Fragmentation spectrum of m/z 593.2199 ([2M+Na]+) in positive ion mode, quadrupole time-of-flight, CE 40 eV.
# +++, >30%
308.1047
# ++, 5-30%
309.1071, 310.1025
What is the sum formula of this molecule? C12H19N3O3S
